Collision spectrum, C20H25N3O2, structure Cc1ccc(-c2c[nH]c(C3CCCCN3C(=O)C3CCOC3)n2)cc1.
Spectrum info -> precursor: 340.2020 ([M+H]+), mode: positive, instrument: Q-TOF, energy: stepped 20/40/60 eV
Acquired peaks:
70.065: 21 "C4H8N+", 84.081: 181 "C5H10N+", 105.070: 26, 117.058: 112 "C8H7N+", 132.081: 105 "C9H10N+", 159.092: 320 "C10H11N2+", 171.092: 68 "C11H11N2+", 172.099: 41 "C11H12N2+", 173.108: 134 "C11H13N2+", 185.108: 22 "C12H13N2+", 196.099: 22 "C13H12N2+", 197.108: 117 "C13H13N2+", 209.108: 36 "C14H13N2+", 225.139: 364 "C15H17N2+", 242.166: 91 "C15H20N3+", 340.202: 1000 "C20H26N3O2+"
CCS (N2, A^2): 185.4
